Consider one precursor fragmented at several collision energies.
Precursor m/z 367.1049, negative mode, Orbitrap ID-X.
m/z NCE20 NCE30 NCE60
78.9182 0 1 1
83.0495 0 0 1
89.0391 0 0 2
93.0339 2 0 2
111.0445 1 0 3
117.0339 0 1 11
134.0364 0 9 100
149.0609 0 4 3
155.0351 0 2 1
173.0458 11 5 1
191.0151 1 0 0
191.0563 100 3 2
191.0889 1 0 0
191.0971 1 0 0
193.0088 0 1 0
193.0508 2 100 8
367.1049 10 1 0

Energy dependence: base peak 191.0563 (C7H11O6-) at low CE -> 134.0364 (C8H6O2-) at high CE.
Question: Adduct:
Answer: [M-H]-
Question: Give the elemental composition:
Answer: C17H20O9
Question: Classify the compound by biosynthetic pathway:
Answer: Shikimates and Phenylpropanoids > Phenylpropanoids (C6-C3) > Cinnamic acids and derivatives
Question: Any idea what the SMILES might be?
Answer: COc1cc(C=CC(=O)OC2CC(O)(C(=O)O)CC(O)C2O)ccc1O
Question: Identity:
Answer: 3-Feruloylquinic acid
Question: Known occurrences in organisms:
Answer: Coffea canephora, Artemisia annua and others
